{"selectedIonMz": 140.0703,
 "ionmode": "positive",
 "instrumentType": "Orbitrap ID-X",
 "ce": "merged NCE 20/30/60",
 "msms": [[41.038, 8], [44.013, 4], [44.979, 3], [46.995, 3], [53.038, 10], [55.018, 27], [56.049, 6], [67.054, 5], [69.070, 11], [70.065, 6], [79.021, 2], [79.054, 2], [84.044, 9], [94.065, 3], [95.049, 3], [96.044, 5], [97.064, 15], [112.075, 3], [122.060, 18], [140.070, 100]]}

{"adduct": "[M+H]+", "formula": "C7H9NO2", "class": "Pyrrolizidinones", "name": "Rolziracetam", "smiles": "O=C1CCC2CCC(=O)N12"}
